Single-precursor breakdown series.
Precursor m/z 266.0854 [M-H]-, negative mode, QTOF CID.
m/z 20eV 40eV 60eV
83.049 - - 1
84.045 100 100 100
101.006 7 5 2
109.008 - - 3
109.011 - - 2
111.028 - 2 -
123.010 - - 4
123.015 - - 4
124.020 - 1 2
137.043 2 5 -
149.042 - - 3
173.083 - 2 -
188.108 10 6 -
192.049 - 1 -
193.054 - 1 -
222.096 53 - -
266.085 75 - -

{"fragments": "222.096 C12H16NOS-; 84.045 C4H6NO-", "formula": "C13H17NO3S", "smiles": "Cc1cc(C(C)NC(=O)C2(C(=O)O)CC2)c(C)s1"}
